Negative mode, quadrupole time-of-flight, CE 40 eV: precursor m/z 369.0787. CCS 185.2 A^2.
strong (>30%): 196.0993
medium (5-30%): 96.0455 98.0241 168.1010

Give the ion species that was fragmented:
[M-H]-
Formula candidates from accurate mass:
C12H17ClF2N4O5 (+1.1 ppm), C17H20Cl2N2O3 (+2.4 ppm), C13H13ClF2N8O (-2.5 ppm); 154 CHNOPSFCl formulas within 10 ppm
Which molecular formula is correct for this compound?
C17H20Cl2N2O3
Key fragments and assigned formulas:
196.0993 C10H14NO3-, 98.0241 C4H4NO2-, 96.0455 C5H6NO-
Anyone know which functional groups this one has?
amide, lactam, benzene ring, aryl chloride
Output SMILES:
CC(NC(=O)C1CC(=O)N(c2cc(Cl)cc(Cl)c2)C1)C1CCCO1
